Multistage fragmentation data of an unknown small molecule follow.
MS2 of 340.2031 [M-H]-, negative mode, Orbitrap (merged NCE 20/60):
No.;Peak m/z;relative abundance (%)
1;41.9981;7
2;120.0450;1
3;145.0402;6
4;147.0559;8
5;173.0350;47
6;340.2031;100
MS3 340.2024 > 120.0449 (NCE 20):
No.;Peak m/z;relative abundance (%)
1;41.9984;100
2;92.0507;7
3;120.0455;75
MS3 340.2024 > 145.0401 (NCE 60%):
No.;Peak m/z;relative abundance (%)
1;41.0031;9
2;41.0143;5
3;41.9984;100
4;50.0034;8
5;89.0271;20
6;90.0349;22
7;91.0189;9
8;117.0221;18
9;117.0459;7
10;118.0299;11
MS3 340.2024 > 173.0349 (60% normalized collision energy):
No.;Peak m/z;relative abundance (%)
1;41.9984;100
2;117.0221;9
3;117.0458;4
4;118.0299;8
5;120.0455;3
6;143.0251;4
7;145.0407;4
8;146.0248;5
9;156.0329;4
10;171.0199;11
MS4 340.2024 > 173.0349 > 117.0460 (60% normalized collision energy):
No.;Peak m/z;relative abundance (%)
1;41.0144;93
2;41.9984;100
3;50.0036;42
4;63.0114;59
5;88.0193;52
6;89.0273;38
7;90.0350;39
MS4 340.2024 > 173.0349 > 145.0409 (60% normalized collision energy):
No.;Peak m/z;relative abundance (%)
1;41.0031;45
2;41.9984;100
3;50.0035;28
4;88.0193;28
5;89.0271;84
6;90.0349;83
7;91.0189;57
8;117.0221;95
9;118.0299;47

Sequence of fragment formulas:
C20H26N3O2- -(C13H20N2O)-> C7H6NO-
C20H26N3O2- -(C12H21NO)-> C8H5N2O-
C20H26N3O2- -(C11H21N)-> C9H5N2O2- -(C2O2)-> C7H5N2-
C20H26N3O2- -(C11H21N)-> C9H5N2O2- -(CO)-> C8H5N2O-
Formula	C20H27N3O2
Smiles	O=C1NCc2c(NC(=O)N3CCCC4(CCCCC4)CC3)cccc21
